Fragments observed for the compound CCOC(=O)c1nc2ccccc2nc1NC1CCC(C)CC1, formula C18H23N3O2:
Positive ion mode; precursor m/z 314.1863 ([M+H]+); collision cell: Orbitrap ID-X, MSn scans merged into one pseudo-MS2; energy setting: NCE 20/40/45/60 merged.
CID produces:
55.054:26 75.023:10 90.034:25 117.045:18 119.060:22 130.040:11 144.055:59 146.071:52 162.066:18 190.061:11 218.093:17 314.186:100
